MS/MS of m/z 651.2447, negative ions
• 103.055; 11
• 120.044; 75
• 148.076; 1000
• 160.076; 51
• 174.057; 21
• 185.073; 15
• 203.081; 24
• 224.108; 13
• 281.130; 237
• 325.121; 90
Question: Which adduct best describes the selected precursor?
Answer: [2M-H]-
Question: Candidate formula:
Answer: C18H18N2O4
Question: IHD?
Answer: 11
Question: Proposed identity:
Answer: 4-({2-[3-(methylcarbamoyl)phenyl]ethyl}carbamoyl)benzoic acid
Question: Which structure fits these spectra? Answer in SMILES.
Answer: CNC(=O)c1cccc(CCNC(=O)c2ccc(C(=O)O)cc2)c1
Question: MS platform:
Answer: Bruker timsTOF Pro 2
Question: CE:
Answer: 60 eV
Question: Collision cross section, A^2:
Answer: 247.5
